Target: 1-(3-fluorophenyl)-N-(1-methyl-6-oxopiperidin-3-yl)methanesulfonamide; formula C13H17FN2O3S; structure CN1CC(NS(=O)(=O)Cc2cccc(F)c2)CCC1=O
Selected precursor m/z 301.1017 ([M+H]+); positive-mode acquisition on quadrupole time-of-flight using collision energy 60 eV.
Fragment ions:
strong (>30%): 109.0457 [C7H6F+] 83.0303
medium (5-30%): 89.0404
